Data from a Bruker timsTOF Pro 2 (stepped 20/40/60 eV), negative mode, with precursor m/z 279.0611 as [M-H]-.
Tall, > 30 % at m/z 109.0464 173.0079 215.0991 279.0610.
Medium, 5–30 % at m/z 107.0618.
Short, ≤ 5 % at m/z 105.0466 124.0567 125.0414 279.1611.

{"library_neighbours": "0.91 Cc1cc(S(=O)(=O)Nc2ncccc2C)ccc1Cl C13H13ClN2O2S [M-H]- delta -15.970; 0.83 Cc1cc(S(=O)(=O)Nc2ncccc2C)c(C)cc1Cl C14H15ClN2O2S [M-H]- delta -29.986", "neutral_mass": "280.0682", "formula": "C13H13FN2O2S", "smiles": "Cc1cc(S(=O)(=O)Nc2ncccc2C)ccc1F"}
